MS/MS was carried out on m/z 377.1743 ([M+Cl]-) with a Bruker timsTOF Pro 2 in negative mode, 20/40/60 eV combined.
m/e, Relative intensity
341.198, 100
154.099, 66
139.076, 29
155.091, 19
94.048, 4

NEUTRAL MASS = 342.2056
CANDIDATE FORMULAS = C9H24F2N10O2 (-0.8 ppm), C19H26N4O2 (-2.0 ppm), C19H31FO2S (+5.9 ppm); 33 CHNOPSFCl formulas within 10 ppm
FORMULA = C19H26N4O2
PRECURSOR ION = C19H26ClN4O2-
SMILES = COCCc1cc(NC(=O)NCC2(C)Cc3ccccc3C2)n(C)n1
